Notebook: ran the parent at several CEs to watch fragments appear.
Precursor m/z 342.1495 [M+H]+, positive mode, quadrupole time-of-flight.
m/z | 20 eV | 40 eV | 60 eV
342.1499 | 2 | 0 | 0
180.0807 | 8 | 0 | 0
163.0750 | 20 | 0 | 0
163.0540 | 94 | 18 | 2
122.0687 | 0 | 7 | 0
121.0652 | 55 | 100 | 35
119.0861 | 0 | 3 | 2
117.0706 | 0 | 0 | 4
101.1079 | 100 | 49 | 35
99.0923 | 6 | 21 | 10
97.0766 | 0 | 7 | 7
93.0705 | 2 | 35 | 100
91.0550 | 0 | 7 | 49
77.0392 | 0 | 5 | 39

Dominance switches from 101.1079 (C5H13N2+) to 93.0705 (C7H9+) across the collision energy range.
fragments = 163.0750 C10H11O2+, 121.0652 C8H9O+, 101.1079 C5H13N2+, 99.0923 C5H11N2+, 93.0705 C7H9+, 91.0550 C7H7+, 77.0392 C6H5+
formula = C15H23N3O4S
smiles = N1(S(=O)(=O)NC(CC(=O)O)c2ccc(C)cc2)CCN(C)CC1
